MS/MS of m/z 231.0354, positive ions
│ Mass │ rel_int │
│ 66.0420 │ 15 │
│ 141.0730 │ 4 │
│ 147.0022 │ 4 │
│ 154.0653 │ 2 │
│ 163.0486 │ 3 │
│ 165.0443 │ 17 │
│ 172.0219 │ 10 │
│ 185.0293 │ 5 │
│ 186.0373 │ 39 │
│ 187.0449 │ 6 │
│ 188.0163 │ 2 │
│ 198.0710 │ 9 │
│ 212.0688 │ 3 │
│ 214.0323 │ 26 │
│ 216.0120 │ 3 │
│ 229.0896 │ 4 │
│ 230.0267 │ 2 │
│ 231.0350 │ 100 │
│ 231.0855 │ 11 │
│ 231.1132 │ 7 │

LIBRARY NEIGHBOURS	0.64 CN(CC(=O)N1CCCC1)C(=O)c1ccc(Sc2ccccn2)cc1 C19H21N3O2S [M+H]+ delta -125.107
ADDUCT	[M]+
FORMULA	C12H9NO2S
FRAGMENTS	214.0323 C12H8NOS+, 187.0449 C11H9NS+, 186.0373 C11H8NS+, 185.0293 C11H7NS+, 172.0219 C10H6NS+
NEUTRAL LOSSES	CO2 (carbon dioxide) to 187.0449, CH2O2 (formic acid (or H2O + CO)) to 185.0293
CLASS	Indoles and derivatives / N-alkylindoles
SMILES	Cn1c2ccccc2c2cc(C(=O)O)sc21
NAME	8-methyl-8H-thieno[2,3-b]indole-2-carboxylic acid
INSTRUMENT	Orbitrap ID-X
COLLISION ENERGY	NCE 20/45 merged
